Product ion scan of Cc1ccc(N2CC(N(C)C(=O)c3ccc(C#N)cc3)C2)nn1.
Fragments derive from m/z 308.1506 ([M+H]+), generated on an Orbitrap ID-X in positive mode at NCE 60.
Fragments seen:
| m/z | rel. int. | ion |
|---|---|---|
| 80.0491 | 12 | C5H6N+ |
| 93.0444 | 18 | C5H5N2+ |
| 95.0600 | 9 | C5H7N2+ |
| 107.0600 | 9 | C6H7N2+ |
| 116.0491 | 10 | C8H6N+ |
| 121.0756 | 15 | C7H9N2+ |
| 122.0709 | 20 | C6H8N3+ |
| 130.0284 | 28 | C8H4NO+ |
| 130.0396 | 8 | C7H4N3+ |
| 133.0631 | 7 | C7H7N3+ |
| 143.0600 | 19 | C9H7N2+ |
| 148.0865 | 100 | C8H10N3+ |
